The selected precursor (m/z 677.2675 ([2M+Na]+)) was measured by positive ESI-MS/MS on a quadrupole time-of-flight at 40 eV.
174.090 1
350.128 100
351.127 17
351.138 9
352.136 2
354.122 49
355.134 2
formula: C18H18FN3O2
precursor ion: C36H36F2N6NaO4+
groups: alcohol; nitrile; urea; benzene ring; aryl fluoride
smiles: N#Cc1ccc(F)c(CNC(=O)NC(CO)Cc2ccccc2)c1
name: 1-[(5-cyano-2-fluorophenyl)methyl]-3-(1-hydroxy-3-phenylpropan-2-yl)urea
